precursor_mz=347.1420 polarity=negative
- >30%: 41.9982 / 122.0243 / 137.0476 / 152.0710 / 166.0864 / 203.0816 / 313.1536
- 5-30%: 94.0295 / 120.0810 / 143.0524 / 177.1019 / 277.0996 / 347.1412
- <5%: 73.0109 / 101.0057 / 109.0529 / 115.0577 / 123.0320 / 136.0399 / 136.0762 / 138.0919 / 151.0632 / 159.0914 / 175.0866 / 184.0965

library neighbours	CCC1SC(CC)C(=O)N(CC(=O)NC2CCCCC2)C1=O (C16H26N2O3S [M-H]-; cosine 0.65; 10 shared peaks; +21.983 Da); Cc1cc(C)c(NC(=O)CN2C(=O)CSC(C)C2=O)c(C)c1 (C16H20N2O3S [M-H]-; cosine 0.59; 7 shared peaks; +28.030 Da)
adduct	[M-H]-
formula	C18H24N2O3S
diagnostic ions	41.9982 = cyanate
smiles	c1ccc(C)c(C)c1NC(=O)CN1C(=O)C(CC)SC(CC)C1=O
instrument	Orbitrap ID-X, MSn scans merged into one pseudo-MS2
collision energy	stepped or merged NCE 20/30/40/60
